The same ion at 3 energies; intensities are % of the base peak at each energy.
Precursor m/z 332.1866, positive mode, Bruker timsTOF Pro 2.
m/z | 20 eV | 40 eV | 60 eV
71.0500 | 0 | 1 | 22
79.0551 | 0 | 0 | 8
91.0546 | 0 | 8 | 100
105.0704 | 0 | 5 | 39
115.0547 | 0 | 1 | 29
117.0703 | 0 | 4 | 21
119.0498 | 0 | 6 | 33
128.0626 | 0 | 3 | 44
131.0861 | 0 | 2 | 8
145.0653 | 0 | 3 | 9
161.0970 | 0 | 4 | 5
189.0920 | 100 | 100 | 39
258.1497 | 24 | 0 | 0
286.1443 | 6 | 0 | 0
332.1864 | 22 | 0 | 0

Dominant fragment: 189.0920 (C12H13O2+) at low energy, 91.0546 (C7H7+) at high energy.
Anyone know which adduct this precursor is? [M+H]+. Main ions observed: 258.1497 C16H20NO2+; 189.0920 C12H13O2+; 128.0626 C10H8+; 119.0498 C8H7O+; 117.0703 C9H9+; 115.0547 C9H7+; 105.0704 C8H9+; 91.0546 C7H7+. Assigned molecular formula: C19H25NO4. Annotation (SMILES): C(=O)(OCC)C1CCCN1C(=O)c1cccc(C2CCCOC2)c1.
